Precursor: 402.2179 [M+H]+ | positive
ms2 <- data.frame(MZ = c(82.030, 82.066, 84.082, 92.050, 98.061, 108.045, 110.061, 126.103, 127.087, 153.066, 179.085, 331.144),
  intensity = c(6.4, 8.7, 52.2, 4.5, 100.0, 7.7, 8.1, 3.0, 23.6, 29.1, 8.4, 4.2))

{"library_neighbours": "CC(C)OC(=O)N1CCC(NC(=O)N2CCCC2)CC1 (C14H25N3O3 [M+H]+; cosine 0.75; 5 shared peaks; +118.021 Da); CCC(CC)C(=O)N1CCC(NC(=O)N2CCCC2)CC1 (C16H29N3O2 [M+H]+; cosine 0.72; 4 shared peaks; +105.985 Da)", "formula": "C17H31N5O4S", "fragments": "153.066 C7H9N2O2+, 127.087 C6H11N2O+, 110.061 C6H8NO+, 108.045 C6H6NO+, 98.061 C5H8NO+, 84.082 C5H10N+, 82.066 C5H8N+, 82.030 C4H4NO+", "groups": "sulfonamide, urea, piperidine, pyrrolidine", "smiles": "CS(=O)(=O)NC1CCCN(C(=O)NC2CCCN(C(=O)N3CCCC3)C2)C1", "instrument": "Bruker timsTOF Pro 2", "collision_energy": "60 eV", "ccs": "191.2"}
